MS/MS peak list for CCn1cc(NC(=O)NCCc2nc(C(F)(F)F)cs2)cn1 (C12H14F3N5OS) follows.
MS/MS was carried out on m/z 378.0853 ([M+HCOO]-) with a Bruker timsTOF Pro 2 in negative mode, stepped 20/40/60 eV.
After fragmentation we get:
[108.020,0.031] [C4H2N3O-] [124.967,0.048] [136.052,0.034] [C6H6N3O-] [145.988,0.062] [C5H2F2NS-] [153.078,1.000] [C6H9N4O-] [165.078,0.237] [C7H9N4O-] [165.994,0.441] [C5H3F3NS-] [332.080,0.196] [C12H13F3N5OS-]
Ion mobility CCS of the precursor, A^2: 186.5
